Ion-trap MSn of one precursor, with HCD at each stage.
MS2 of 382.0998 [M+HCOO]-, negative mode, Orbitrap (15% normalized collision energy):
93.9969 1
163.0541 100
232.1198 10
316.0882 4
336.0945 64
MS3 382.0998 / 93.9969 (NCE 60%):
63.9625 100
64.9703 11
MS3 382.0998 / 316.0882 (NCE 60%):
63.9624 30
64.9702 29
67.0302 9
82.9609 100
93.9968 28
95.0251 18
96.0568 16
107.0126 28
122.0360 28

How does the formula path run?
C12H18F2N5O5S-, minus C11H14F2N4O3 gives CH4NO2S-
C12H18F2N5O5S-, minus CH3FO2 gives C11H15FN5O3S-
Formula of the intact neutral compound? C11H17F2N5O3S
Connectivity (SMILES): C(F)(F)c1c(NC(=O)N2CCC(S(=O)(=O)NC)C2)cnn1C
